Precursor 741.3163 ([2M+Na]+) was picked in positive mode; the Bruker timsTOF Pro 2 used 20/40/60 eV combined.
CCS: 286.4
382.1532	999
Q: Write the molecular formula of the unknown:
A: C22H21N3O2
Q: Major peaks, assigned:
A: 382.1532 C22H21N3NaO2+
